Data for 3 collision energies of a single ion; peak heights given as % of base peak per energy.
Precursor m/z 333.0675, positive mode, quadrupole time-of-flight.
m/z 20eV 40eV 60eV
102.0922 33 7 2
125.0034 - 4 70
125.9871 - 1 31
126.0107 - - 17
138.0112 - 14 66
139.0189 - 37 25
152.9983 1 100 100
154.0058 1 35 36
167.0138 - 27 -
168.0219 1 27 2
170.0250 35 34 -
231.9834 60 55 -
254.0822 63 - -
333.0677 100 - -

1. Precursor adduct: [M+H]+
2. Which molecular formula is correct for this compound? C13H17ClN2O4S
3. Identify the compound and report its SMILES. CS(=O)(=O)Nc1ccc(Cl)cc1C(=O)NCC1CCCO1
